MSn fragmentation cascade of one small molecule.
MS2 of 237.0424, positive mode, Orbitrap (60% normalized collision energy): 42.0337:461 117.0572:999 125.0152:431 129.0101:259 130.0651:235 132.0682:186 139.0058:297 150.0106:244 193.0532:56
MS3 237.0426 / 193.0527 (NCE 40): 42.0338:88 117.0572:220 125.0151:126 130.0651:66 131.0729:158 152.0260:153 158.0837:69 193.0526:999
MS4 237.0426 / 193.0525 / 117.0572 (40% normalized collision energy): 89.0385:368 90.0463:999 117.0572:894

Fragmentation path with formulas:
C11H10ClN2O2+, minus CO2 gives C10H10ClN2+
Question: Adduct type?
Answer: [M+H]+
Question: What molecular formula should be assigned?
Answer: C11H9ClN2O2
Question: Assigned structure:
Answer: Cc1nn(-c2ccc(Cl)cc2)cc1C(=O)O
Question: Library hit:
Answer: 1-(4-chlorophenyl)-3-methyl-1H-pyrazole-4-carboxylic acid
